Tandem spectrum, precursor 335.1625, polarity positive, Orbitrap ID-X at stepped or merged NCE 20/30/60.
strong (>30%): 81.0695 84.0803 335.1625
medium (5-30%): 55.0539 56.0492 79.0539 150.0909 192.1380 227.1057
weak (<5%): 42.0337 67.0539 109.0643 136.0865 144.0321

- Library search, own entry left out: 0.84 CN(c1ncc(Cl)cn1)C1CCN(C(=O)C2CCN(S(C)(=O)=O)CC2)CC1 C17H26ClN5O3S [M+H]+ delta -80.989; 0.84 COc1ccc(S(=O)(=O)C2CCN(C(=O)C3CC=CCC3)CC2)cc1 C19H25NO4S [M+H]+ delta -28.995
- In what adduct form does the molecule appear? [M+H]+
- Uncharged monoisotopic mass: 334.1560
- Based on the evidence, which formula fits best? C17H23ClN4O
- Record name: 5-chloro-N-[1-(cyclohex-3-ene-1-carbonyl)piperidin-4-yl]-N-methylpyrimidin-2-amine
- SMILES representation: CN(c1ncc(Cl)cn1)C1CCN(C(=O)C2CC=CCC2)CC1
